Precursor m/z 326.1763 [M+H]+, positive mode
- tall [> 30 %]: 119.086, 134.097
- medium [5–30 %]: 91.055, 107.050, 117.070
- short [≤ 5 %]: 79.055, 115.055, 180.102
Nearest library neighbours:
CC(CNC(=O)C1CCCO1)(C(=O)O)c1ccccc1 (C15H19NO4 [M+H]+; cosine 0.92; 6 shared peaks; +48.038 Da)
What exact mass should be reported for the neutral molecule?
325.1678
Composition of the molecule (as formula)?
C20H23NO3
Annotated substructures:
carboxylic acid; amide; benzene ring
Tentative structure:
CCc1ccc(CC(=O)NC(C)(Cc2ccccc2)C(=O)O)cc1
MS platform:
Bruker timsTOF Pro 2
Energy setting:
40 eV
Collision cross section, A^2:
175.1
